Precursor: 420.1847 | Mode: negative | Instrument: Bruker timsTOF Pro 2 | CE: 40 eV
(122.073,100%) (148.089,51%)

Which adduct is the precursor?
[M+HCOO]-
Which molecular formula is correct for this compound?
C19H23F2N5O
Product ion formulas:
122.073 C6H8N3-
Substructure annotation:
amide, tertiary amine, benzene ring, piperazine, pyrazole, aryl fluoride
What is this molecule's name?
2-[4-(3-cyclopropyl-1H-pyrazol-5-yl)piperazin-1-yl]-N-[(3,5-difluorophenyl)methyl]acetamide
SMILES:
O=C(CN1CCN(c2cc(C3CC3)n[nH]2)CC1)NCc1cc(F)cc(F)c1
